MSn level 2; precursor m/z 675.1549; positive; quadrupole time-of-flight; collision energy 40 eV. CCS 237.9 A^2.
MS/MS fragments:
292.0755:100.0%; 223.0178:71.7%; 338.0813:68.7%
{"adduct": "[2M+H]+", "formula": "C14H15N3O5S", "groups": "carboxylic acid, amide, sulfone, pyridine, pyrrolidine, imidazole", "smiles": "CS(=O)(=O)c1nc(C(=O)N2CCCC2C(=O)O)c2ccccn12", "name": "1-{3-methanesulfonylimidazo[1,5-a]pyridine-1-carbonyl}pyrrolidine-2-carboxylic acid"}
